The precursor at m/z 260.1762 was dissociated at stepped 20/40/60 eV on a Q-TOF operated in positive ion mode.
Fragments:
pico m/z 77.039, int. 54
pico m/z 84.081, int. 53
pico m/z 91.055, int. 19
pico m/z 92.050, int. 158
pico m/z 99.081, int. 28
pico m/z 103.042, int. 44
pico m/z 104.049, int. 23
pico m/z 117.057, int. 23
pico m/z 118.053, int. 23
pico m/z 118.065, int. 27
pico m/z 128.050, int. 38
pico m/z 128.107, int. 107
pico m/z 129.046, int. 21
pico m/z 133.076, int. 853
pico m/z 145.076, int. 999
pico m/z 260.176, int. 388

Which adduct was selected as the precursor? [M+H]+. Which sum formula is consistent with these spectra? C15H21N3O. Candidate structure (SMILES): CC(NCc1nc2ccccc2n1C)C1CCCO1.
